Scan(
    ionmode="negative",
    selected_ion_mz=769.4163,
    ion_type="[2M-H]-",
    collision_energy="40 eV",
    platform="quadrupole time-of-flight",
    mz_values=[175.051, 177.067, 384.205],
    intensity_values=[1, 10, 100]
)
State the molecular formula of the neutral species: C20H27N5O3. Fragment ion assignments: 384.205 C20H26N5O3-, 177.067 C9H9N2O2-. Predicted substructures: amide, pyridine, piperazine, pyrimidine. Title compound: 5-{3-[4-(6-ethoxypyridin-2-yl)piperazin-1-yl]-3-oxopropyl}-2,6-dimethyl-3,4-dihydropyrimidin-4-one. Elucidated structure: CCOc1cccc(N2CCN(C(=O)CCc3c(C)nc(C)[nH]c3=O)CC2)n1.
